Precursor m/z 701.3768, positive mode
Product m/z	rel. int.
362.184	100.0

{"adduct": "[2M+Na]+", "neutral_mass": "339.1947", "formula": "C20H25N3O2", "instrument": "Bruker timsTOF Pro 2", "collision_energy": "40 eV", "ccs": "262.8"}
